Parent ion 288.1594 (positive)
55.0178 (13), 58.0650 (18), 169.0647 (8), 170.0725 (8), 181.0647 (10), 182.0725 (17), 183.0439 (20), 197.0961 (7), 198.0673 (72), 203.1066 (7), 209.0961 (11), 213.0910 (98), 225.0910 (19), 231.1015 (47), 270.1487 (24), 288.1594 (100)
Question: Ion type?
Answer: [M+H]+
Question: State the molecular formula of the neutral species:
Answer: C17H21NO3
Question: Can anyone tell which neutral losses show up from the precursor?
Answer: H2O (water) to 270.1487
Question: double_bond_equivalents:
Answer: 8
Question: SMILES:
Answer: COc1ccc2c3c1OC1CC(O)C=CC31CCN(C)C2
Question: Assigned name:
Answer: galanthamine
Question: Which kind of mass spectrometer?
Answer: Orbitrap ID-X, MSn scans merged into one pseudo-MS2
Question: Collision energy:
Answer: stepped or merged NCE 20/30/40/60
